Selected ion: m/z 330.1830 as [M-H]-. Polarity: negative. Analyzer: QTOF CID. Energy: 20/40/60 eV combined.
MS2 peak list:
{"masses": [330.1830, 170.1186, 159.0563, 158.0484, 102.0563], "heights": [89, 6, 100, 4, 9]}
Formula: C18H25N3O3
Smiles: CCC(OC1CCCC1)C(=O)NC(C)c1ccc2[nH]c(=O)[nH]c2c1
